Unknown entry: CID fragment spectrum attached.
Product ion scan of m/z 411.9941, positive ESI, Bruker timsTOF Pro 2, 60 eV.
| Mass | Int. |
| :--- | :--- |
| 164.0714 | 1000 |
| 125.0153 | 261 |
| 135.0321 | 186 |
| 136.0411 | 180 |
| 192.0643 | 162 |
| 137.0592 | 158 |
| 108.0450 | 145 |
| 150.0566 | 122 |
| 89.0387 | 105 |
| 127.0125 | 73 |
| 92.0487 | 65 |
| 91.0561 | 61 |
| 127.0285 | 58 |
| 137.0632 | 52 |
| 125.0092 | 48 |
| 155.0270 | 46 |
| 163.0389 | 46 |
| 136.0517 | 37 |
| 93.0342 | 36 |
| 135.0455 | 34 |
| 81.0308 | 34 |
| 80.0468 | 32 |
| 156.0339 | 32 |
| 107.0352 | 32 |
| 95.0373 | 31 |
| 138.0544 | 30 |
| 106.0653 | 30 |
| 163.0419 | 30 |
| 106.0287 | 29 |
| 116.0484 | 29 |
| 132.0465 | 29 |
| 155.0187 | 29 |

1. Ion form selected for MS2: [M+H]+
2. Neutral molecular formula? C17H15BrClNO4
3. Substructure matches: amide; benzene ring; aryl chloride; aryl bromide
4. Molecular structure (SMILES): Cc1cc(OCC(=O)Nc2cc3c(cc2Br)OCCO3)ccc1Cl
